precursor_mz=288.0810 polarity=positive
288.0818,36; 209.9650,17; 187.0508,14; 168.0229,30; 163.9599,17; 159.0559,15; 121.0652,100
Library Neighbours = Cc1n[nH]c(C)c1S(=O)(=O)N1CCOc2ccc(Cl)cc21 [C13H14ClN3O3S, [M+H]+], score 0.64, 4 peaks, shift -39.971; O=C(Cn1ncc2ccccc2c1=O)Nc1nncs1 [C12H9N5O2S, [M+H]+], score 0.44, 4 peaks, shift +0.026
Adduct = [M+H]+
Formula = C14H13N3O2S
Smiles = Cc1nsc2ncn(Cc3ccc(CO)cc3)c(=O)c12
Instrument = Orbitrap ID-X
Collision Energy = 20% (normalized)
